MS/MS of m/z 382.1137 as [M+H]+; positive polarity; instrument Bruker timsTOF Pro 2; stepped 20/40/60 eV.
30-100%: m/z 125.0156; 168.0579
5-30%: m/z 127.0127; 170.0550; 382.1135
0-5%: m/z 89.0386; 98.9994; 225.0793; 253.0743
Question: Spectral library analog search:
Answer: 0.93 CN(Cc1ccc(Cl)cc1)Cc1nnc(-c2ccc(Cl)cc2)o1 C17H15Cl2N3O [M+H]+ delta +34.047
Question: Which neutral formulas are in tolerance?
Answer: C18H18ClF2N3O2 (+2.3 ppm), C18H15N5O5 (-2.3 ppm), C18H21ClFN3OS (-3.6 ppm); 132 CHNOPSFCl formulas within 10 ppm
Question: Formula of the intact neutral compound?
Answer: C18H18ClF2N3O2
Question: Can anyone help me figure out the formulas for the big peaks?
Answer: 225.0793 C11H14ClN2O+, 89.0386 C7H5+
Question: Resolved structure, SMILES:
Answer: CN(CC(=O)NCC(=O)Nc1ccc(F)c(F)c1)Cc1cccc(Cl)c1
Question: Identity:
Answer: 2-{[(3-chlorophenyl)methyl](methyl)amino}-N-{[(3,4-difluorophenyl)carbamoyl]methyl}acetamide
